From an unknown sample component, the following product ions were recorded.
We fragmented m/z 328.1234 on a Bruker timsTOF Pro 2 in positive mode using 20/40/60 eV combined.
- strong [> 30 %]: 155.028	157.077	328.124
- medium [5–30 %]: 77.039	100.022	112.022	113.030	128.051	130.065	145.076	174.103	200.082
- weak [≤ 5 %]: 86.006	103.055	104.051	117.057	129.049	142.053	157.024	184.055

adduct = [M+H]+
formula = C16H17N5OS
smiles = n1csc(CNC(=O)NCc2cnn(-c3ccccc3)c2)c1C
